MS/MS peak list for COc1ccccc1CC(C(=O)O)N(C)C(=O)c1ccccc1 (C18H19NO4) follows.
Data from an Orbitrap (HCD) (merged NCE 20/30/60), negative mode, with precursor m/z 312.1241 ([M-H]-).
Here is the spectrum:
106.0421[90]
108.0214[5]
119.0500[10]
121.0658[5]
134.0610[100]
144.0452[4]
146.0610[72]
147.0688[4]
177.0555[27]
195.0811[4]
268.1334[14]
312.1225[97]
